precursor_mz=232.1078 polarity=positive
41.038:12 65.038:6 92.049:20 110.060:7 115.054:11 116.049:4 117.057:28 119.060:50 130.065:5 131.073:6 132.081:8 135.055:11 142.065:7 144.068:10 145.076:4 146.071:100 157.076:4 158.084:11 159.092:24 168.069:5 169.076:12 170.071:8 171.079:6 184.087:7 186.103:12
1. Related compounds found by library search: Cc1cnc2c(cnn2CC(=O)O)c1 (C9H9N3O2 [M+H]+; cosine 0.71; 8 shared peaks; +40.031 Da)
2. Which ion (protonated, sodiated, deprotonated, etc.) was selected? [M+H]+
3. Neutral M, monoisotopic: 231.1008
4. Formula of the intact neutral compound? C12H13N3O2
5. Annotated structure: Cc1cnc2c(c1)c(C1CC1)nn2CC(=O)O
6. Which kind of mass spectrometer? Orbitrap ID-X
7. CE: NCE 60
